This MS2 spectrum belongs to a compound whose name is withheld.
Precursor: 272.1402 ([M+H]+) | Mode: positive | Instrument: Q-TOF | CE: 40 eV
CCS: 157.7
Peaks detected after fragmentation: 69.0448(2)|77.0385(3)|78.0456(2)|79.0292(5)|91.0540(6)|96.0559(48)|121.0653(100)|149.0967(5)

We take [M+H]+, so the intact neutral weighs 272.1402 - 1.0073 = 271.1329 Da.
Of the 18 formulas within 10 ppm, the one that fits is C15H17N3O2 (+3.1 ppm, RDBE 9).
Assign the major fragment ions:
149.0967 C10H13O+, loss of C5H5N3O
121.0653 C8H9O+, loss of C7H9N3O; methoxybenzyl
96.0559 C4H6N3+, loss of C11H12O2
91.0540 C7H7+, loss of C8H11N3O2; benzyl/tropylium
79.0292 C4H3N2+, loss of C11H15NO2
77.0385 C6H5+, loss of C9H13N3O2; phenyl
Assigned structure COc1ccc(CC(C)C(=O)Nc2cnccn2)cc1; molecular formula C15H17N3O2.
WARNING: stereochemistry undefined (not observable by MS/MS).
